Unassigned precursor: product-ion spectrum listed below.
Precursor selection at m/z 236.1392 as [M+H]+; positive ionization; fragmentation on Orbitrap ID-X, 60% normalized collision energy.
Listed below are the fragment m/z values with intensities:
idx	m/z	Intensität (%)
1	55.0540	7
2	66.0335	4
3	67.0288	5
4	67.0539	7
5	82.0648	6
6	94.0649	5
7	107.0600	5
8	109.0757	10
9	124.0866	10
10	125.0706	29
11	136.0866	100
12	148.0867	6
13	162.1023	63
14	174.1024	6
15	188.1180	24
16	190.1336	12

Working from [M+H]+: M = 236.1392 - 1.0073 = 235.1319 Da.
Entry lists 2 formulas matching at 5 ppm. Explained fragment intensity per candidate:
C12H17N3O2 -0.7 ppm, 100%
C7H18ClN7 +3.0 ppm, 7%
m/z 162.1023 -> C9H12N3+ (from C12H17N3O2); no match within C7H18ClN7.
The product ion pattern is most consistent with C12H17N3O2 (mass error -0.7 ppm, RDBE 6).
Candidate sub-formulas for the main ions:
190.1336 C11H16N3+, loss of formic acid (or H2O + CO) (CH2O2)
188.1180 C11H14N3+, loss of CH4O2
162.1023 C9H12N3+, loss of C3H6O2 (methyl acetate or propionic acid)
136.0866 C7H10N3+, loss of C5H8O2
109.0757 C6H9N2+, loss of C6H9NO2
Each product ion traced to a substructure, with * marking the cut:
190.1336 *C1CCN(c2nc(C)cc(C)n2)CC1
188.1180 *C1CCN(c2nc(C)cc(C)n2)CC1
109.0757 *c1nc(C)cc(C)n1
Compound: Cc1cc(C)nc(N2CCC(C(=O)O)CC2)n1; Formula: C12H17N3O2
